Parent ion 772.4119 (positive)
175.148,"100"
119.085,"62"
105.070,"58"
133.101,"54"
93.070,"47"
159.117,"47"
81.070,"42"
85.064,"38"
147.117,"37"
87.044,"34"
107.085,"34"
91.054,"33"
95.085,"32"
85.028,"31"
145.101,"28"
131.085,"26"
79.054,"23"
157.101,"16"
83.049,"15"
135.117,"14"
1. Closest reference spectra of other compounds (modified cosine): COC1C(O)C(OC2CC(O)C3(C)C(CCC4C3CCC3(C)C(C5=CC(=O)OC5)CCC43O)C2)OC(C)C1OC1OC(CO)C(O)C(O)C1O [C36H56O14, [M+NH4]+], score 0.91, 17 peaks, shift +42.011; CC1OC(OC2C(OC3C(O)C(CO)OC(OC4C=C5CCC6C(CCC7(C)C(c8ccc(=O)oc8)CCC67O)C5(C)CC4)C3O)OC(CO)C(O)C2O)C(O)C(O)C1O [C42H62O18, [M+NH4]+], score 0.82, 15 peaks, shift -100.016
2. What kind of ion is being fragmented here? [M+NH4]+
3. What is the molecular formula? C38H58O15
4. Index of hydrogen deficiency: 10
5. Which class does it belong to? Lipids and lipid-like molecules > Steroids and steroid derivatives > Steroid lactones
6. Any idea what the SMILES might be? COC1C(O)C(C)OC(OC2C(CO)OC(OC3CC4CCC5C(CCC6(C)C(C7=CC(=O)OC7)CCC56O)C4(C)C(OC(C)=O)C3)C(O)C2O)C1O
7. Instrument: Orbitrap ID-X
8. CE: 60% (normalized)
